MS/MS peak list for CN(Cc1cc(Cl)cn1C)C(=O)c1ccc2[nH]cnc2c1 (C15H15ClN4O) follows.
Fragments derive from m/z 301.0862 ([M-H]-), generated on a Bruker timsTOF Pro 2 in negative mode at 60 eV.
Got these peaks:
[116.038,100],
[172.052,62],
[115.030,44],
[171.044,6],
[142.041,4],
[170.037,3],
[145.041,3],
[144.057,3]
